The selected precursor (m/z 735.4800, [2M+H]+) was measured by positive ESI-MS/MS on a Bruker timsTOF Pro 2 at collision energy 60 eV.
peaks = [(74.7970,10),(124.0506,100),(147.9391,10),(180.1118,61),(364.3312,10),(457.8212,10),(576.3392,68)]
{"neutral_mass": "367.2372", "formula": "C21H29N5O", "groups": "aniline nitrogen, urea, benzene ring, pyrazole", "smiles": "CC(CC)n1ncc(NC(=O)N2CCCN3c4ccccc4CC3C2)c1C"}
